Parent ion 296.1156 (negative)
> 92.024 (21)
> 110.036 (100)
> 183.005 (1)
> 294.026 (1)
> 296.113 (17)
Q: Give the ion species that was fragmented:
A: [M-H]-
Q: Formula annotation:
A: C15H15N5O2
Q: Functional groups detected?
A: amide, benzene ring, pyrazole
Q: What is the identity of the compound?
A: N-[2-(3-methyl-1,2,4-oxadiazol-5-yl)-1-phenylethyl]-1H-pyrazole-4-carboxamide
Q: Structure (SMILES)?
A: Cc1noc(CC(NC(=O)c2cn[nH]c2)c2ccccc2)n1
Q: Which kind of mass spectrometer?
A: Bruker timsTOF Pro 2
Q: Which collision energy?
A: 20 eV
Q: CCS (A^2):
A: 200.1
